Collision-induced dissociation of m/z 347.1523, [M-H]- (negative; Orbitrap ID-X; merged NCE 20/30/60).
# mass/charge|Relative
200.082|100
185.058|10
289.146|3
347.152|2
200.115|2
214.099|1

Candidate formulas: C20H20N4O2 (+2.7 ppm), C12H21F5N4O2 (+3.2 ppm), C12H24F4N4OS (-3.2 ppm); 30 CHNOPSFCl formulas within 5 ppm
What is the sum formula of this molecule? C20H20N4O2
DBE: 13
Annotated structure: c1cc(-c2nc(CC)cc(=O)n2CC(=O)Nc2ccccc2C)ccn1
